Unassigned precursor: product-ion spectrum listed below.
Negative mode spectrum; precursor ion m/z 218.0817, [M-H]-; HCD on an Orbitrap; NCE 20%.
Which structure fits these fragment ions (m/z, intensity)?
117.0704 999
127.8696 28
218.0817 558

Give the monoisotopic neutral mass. 219.0895. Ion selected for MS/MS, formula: C12H12NO3-. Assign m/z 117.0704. C9H9-. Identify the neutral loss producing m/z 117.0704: C3H3NO3. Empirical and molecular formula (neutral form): C12H13NO3. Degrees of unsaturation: 7. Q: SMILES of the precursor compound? CN1C(=O)CC(C(=O)O)C1c1ccccc1. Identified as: 1-methyl-5-oxo-2-phenylpyrrolidine-3-carboxylic acid.
